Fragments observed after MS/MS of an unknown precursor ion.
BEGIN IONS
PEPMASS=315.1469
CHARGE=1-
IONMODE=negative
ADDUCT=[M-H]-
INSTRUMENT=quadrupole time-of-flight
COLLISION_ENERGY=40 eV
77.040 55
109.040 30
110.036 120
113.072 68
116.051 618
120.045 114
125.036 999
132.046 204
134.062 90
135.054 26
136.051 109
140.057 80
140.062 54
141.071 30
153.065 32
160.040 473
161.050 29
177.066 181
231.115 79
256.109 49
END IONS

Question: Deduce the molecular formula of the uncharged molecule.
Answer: C16H20N4O3
Question: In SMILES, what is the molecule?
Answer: Cc1noc(C(NC(=O)CNC(=O)c2ccccc2)C(C)C)n1
